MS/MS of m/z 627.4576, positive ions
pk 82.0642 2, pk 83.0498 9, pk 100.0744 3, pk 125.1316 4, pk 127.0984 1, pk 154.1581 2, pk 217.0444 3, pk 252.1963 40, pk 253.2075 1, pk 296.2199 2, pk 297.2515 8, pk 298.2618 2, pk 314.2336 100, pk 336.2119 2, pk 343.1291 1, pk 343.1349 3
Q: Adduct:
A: [2M+H]+
Q: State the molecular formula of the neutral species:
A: C17H31NO4
Q: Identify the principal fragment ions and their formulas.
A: 252.1963 C15H26NO2+; 125.1316 C9H17+; 83.0498 C5H7O+
Q: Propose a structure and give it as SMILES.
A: CC1CC(C(=O)NCC2(OCCO)CCOC2)CC(C)(C)C1
Q: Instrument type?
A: Bruker timsTOF Pro 2
Q: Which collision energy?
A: stepped 20/40/60 eV
Q: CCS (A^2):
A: 254.5
